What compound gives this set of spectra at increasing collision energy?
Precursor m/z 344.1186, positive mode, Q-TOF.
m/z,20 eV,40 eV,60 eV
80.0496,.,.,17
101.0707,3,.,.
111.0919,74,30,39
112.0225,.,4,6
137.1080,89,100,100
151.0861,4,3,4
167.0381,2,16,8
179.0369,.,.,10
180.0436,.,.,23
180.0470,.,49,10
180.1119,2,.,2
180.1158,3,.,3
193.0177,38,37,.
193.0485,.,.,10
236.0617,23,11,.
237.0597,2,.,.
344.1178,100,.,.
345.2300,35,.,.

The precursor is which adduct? [M+H]+. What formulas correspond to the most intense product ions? 236.0617 C9H10N5OS+; 193.0177 C7H5N4OS+; 167.0381 C6H7N4S+. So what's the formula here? C16H17N5O2S. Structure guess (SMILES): N(CCOc1cccc(C)c1)C(=O)c1sc(-c2nnc[nH]2)nc1C.
